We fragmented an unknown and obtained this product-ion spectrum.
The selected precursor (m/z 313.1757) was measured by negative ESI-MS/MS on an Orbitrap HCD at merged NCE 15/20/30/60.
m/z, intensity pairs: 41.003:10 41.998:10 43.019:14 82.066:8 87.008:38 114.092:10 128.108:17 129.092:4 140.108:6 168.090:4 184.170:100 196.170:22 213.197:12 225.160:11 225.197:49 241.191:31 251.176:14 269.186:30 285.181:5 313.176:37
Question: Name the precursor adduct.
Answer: [M-H]-
Question: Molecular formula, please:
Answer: C15H26N2O5
Question: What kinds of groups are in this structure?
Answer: carboxylic acid; amide; epoxide
Question: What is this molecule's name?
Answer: e-64c
Question: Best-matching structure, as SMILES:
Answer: CC(C)CCNC(=O)C(CC(C)C)NC(=O)C1OC1C(=O)O
